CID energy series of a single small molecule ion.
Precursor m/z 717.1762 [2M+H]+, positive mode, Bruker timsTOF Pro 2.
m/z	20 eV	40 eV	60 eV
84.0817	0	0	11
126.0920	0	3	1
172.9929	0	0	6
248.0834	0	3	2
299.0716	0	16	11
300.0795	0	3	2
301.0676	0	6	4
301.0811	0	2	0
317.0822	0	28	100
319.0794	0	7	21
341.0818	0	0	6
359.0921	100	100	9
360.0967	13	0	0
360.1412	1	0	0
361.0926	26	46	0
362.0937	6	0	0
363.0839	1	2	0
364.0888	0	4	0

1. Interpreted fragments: 359.0921 C16H21Cl2N2O3+; 299.0716 C14H17Cl2N2O+; 84.0817 C5H10N+
2. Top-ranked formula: C16H20Cl2N2O3
3. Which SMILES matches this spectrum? CC(=O)N1CCCC(O)(C(=O)NCCc2ccc(Cl)c(Cl)c2)C1
